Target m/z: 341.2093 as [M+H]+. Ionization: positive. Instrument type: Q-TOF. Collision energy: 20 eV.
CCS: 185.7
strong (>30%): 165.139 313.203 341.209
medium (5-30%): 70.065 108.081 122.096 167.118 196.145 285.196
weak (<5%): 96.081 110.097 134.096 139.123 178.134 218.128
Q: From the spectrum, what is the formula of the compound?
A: C18H24N6O
Q: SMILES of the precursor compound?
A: Cc1ccc(-c2nnn(CC(=O)N3CC4CN(C)CC4(C)C3)n2)cc1
